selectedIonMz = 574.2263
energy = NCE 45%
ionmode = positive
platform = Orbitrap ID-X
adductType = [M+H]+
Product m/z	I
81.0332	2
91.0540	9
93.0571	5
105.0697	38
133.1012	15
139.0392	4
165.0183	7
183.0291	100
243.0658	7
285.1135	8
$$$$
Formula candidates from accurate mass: C22H31F3N9O4P (+0.3 ppm), C33H35NO6S (+0.9 ppm), C22H43ClF3NO6S2 (+3.1 ppm); 250 CHNOPSFCl formulas within 5 ppm. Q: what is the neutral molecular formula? C33H35NO6S. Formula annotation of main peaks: 285.1135 C17H17O4+, 243.0658 C14H11O4+, 165.0183 C8H5O4+, 139.0392 C7H7O3+, 133.1012 C10H13+, 105.0697 C8H9+, 93.0571 C6H7N+, 91.0540 C7H7+. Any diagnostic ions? 91.0540 = benzyl/tropylium. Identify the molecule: TW-37. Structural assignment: CC(C)c1ccccc1Cc1cc(C(=O)Nc2ccc(S(=O)(=O)c3ccccc3C(C)(C)C)cc2)c(O)c(O)c1O.
